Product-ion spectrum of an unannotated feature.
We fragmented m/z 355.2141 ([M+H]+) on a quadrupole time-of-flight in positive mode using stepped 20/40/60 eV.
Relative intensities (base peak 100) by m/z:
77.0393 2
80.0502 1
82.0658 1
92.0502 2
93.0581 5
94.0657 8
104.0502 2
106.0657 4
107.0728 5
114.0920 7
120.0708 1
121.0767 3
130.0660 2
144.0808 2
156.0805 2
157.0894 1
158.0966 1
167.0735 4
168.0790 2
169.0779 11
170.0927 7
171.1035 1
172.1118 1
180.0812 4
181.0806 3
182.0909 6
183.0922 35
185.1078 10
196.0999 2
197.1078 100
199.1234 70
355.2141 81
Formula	C20H26N4O2
Smiles	COCC1(C(N)=O)CCCN1Cc1ccc(N(C)c2ccccc2)nc1
